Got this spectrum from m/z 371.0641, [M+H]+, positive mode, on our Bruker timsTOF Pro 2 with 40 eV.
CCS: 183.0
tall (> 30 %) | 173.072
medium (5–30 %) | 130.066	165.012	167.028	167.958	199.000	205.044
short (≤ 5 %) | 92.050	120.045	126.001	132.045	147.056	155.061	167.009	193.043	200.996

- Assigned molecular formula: C17H14N4O2S2
- Which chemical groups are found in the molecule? thioether; benzene ring; thiophene; pyrimidine
- Assigned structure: CC(Sc1nc2ccsc2c(=O)n1C)c1nc2ccccc2c(=O)[nH]1
